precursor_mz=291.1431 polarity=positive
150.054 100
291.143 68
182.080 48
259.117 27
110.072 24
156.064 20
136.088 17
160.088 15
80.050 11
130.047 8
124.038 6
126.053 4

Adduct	[M+H]+
Neutral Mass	290.1354
Formula	C12H17F3N4O
Fragments	259.117 C11H14F3N4+, 182.080 C7H11F3NO+, 150.054 C6H7F3N+
Groups	methoxy; tertiary amine; pyrrolidine; trifluoromethyl
Smiles	COC1CC(c2nc(C3CC3)n[nH]2)N(CC(F)(F)F)C1
Instrument	Bruker timsTOF Pro 2
Collision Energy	20/40/60 eV combined
Ccs	160.0
